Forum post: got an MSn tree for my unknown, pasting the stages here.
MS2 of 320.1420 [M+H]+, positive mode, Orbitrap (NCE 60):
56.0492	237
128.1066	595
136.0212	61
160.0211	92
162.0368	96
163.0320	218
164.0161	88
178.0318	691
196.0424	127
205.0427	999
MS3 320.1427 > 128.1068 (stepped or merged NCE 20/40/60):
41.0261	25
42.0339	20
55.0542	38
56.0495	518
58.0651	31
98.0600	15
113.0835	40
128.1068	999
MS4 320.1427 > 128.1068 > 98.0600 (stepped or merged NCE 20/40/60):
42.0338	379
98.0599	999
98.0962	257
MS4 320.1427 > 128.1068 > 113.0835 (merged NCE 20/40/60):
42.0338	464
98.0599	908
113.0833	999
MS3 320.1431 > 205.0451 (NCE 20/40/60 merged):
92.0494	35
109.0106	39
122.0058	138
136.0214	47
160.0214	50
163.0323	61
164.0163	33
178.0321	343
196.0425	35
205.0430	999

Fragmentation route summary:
C16H22N3O2S+ -(C9H8N2OS)-> C7H14NO+ -(C2H6)-> C5H8NO+
C16H22N3O2S+ -(C9H8N2OS)-> C7H14NO+ -(CH3)-> C6H11NO+
- Neutral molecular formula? C16H21N3O2S
- Substance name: 10-[(2,3-dimethylmorpholin-4-yl)methyl]-7-thia-9,11-diazatricyclo[6.4.0.0,2,6]dodeca-1(8),2(6),9-trien-12-one
- Assigned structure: CC1OCCN(Cc2nc3sc4c(c3c(=O)[nH]2)CCC4)C1C
